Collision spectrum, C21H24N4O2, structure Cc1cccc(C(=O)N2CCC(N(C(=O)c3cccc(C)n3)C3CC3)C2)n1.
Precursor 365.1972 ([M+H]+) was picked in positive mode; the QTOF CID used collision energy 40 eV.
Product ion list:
abundant (above 30% of base peak) at m/z 92.050 [C6H6N+].
less abundant (5-30%) at m/z 120.045 [C7H6NO+]; 171.092 [C11H11N2+]; 189.103 [C11H13N2O+].
low abundance (below 5%) at m/z 65.039 [C5H5+]; 110.097 [C7H12N+]; 159.092 [C10H11N2+]; 200.120 [C12H14N3+]; 272.139 [C15H18N3O2+]; 365.197 [C21H25N4O2+].
CCS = 183.4
